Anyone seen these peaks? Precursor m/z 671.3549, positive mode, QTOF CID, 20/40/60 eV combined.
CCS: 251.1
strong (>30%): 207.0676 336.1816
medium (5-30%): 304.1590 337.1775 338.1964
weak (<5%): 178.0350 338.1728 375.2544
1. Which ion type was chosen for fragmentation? [2M+H]+
2. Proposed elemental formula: C18H25NO5
3. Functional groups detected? carboxylic acid; amide; methoxy; benzene ring
4. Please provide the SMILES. COC1CCCCC1NC(=O)c1cc(C)c(OCC(=O)O)c(C)c1
